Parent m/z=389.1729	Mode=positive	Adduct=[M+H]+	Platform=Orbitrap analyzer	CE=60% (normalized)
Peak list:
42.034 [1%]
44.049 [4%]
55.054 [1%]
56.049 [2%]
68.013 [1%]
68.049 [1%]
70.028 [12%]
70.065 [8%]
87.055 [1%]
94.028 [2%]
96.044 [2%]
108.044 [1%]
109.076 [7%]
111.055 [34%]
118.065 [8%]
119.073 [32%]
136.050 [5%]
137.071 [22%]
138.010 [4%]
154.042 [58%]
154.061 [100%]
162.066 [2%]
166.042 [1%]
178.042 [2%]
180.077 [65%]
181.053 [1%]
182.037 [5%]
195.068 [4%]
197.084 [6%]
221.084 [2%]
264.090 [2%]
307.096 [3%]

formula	C20H25ClN4O2
fragments	180.077 C8H10N3O2+; 154.061 C6H8N3O2+; 154.042 C8H9ClN+
smiles	O=c1cc(N2CCN(c3cccc(Cl)c3)CC2)[nH]c(=O)n1C1CCCCC1
